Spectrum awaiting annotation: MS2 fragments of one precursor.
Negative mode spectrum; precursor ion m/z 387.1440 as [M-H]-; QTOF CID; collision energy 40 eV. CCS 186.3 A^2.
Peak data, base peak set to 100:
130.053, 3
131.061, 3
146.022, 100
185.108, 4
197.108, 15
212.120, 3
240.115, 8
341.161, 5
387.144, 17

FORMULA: C20H19F3N4O
SMILES: O=C(c1ccncc1C(F)(F)F)N1CCC(Cc2nc3ccccc3[nH]2)CC1
